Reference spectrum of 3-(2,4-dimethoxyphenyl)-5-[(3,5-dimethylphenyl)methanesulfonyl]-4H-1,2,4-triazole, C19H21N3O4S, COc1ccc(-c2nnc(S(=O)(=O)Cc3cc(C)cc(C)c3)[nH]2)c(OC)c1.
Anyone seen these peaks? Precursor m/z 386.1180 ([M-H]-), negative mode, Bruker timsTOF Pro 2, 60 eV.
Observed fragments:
big peaks: 66.0109 [C2N3-] / 105.0222 / 133.0171 / 134.0245 / 146.0248 / 148.0401 | mid-size peaks: 90.0346 / 117.0222 / 118.0291 / 148.0462 / 188.0501 | small peaks: 63.9624 [O2S-] / 118.0424 / 119.0325 / 159.0448 / 160.0416
CCS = 194.1
